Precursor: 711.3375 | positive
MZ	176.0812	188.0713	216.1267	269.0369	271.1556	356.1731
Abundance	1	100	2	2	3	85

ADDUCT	[2M+H]+
FORMULA	C18H21N5O3
PRECURSOR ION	C36H43N10O6+
SMILES	[nH]1[nH]c(=O)nc1C1CCCCN1C(=O)c1ccc2c(c1)C(C)(C)C(=O)N2
NAME	3,3-dimethyl-5-[2-(5-oxo-2,5-dihydro-1H-1,2,4-triazol-3-yl)piperidine-1-carbonyl]-2,3-dihydro-1H-indol-2-one
INSTRUMENT	Bruker timsTOF Pro 2
COLLISION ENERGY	stepped 20/40/60 eV
CCS	268.0
